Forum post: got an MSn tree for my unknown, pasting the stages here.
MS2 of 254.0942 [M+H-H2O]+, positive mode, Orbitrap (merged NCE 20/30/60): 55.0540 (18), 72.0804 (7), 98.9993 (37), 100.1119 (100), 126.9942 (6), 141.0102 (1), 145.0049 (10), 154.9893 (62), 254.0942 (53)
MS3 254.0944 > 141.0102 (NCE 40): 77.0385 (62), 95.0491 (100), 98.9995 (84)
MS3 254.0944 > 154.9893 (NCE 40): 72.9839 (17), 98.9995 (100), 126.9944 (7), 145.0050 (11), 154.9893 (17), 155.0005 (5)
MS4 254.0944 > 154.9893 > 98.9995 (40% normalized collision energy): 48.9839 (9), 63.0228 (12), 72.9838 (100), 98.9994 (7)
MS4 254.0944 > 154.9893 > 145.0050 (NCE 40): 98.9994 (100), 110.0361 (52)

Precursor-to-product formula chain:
C13H17ClNO2+ -(C6H11NO)-> C7H6ClO+
C13H17ClNO2+ -(C6H13N)-> C7H4ClO2+ -(C2O2)-> C5H4Cl+
Formula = C13H18ClNO3
Smiles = CCN(CC(C)(C)O)C(=O)c1cc(Cl)ccc1O
